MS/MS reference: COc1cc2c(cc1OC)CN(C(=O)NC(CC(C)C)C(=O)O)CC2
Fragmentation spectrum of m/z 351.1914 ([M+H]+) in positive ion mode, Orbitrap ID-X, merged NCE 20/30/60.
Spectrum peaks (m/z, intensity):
**abundant (above 30% of base peak)** 220.0967
**less abundant (5-30%)** 86.0963, 176.0709, 187.0631, 189.0786, 190.0501, 204.0659, 205.0735
